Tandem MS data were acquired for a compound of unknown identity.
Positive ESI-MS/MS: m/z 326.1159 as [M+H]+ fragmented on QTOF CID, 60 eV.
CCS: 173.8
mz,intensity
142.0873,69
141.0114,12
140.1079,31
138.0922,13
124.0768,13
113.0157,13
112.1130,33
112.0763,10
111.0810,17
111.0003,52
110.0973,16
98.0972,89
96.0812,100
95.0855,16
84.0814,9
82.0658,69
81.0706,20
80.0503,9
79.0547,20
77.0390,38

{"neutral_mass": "325.1081", "precursor_ion": "C16H21ClNO4+", "fragments": "142.0873 C7H12NO2+; 98.0972 C6H12N+; 96.0812 C6H10N+", "diagnostic_ions": "77.0390 = phenyl", "formula": "C16H20ClNO4", "rdbe": "7", "groups": "carboxylic acid, amide, benzene ring, aryl chloride", "smiles": "O=C(O)CC1CCCN(C(=O)COc2ccccc2Cl)CC1", "name": "2-{1-[2-(2-chlorophenoxy)acetyl]azepan-4-yl}acetic acid"}
